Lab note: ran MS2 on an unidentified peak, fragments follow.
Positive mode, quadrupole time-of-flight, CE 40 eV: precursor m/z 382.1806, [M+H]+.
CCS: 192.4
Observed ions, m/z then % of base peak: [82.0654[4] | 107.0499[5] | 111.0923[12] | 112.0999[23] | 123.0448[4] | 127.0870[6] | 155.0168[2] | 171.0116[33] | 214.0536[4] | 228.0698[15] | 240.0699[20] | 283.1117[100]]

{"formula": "C18H27N3O4S", "smiles": "COc1ccc(S(=O)(=O)N2CCCN(CC(=O)N3CCCC3)CC2)cc1"}
